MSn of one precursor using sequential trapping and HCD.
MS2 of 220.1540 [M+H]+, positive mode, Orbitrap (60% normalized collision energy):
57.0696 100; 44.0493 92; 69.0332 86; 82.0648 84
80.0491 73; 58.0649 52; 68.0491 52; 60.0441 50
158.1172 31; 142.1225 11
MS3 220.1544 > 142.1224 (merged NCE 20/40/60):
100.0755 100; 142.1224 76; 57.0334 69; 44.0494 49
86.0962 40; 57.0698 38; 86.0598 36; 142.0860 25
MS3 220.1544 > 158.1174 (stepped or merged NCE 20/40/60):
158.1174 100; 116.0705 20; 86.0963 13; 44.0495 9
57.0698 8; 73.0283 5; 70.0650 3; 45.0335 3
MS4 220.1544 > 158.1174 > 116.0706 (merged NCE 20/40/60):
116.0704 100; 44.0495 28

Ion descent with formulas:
C10H22NO4+ -(C2H6O3)-> C8H16NO+
C10H22NO4+ -(C2H6O2)-> C8H16NO2+ -(C3H6)-> C5H10NO2+
formula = C10H21NO4
name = Miglustat
smiles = CCCCN1CC(O)C(O)C(O)C1CO
